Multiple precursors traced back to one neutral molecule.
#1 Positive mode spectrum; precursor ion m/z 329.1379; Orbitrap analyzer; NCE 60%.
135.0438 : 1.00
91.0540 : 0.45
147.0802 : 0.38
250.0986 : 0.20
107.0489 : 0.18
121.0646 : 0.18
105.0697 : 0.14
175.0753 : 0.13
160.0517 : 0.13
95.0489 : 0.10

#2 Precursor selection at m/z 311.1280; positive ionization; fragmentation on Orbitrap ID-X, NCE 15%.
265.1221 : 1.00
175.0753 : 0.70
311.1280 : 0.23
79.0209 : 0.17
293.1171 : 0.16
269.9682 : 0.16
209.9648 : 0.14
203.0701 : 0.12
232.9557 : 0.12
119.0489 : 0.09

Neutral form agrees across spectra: 328.1306 from 329.1379 as [M+H]+, 328.1313 from 311.1280 as [M+H-H2O]+.
1. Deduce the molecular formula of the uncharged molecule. C19H20O5
2. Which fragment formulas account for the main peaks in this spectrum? from the [M+H]+ precursor, 250.0986 C17H14O2+, 147.0802 C10H11O+, 135.0438 C8H7O2+, 107.0489 C7H7O+, 91.0540 C7H7+
3. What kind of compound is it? Phenylpropanoids and polyketides / Stilbenes
4. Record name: 4,5-bis(2-methoxyphenyl)-5-oxopentanoic acid
5. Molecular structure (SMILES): c1ccc(OC)c(C(=O)C(CCC(=O)O)c2ccccc2OC)c1
